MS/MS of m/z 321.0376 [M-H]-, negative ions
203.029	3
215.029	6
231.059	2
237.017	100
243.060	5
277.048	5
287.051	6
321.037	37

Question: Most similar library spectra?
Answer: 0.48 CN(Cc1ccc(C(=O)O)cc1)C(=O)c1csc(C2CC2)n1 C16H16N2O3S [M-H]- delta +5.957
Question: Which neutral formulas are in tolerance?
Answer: C14H14N2O3S2 (+0.9 ppm), C7H3F5N10 (-4.2 ppm), C13H9F2N4O2P (+5.5 ppm), C12H13F3N2OS2 (+8.5 ppm), C11H15ClF4O2S (+9.7 ppm); 99 CHNOPSFCl formulas within 10 ppm
Question: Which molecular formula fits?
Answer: C14H14N2O3S2
Question: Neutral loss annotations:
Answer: CO2 (carbon dioxide) to 277.048
Question: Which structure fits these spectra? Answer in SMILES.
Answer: O=C1OCCC1Sc1nc2sc3c(c2c(=O)[nH]1)CCCC3
Question: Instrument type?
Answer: Bruker timsTOF Pro 2
Question: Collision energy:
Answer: 20/40/60 eV combined
Question: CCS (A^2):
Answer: 174.8
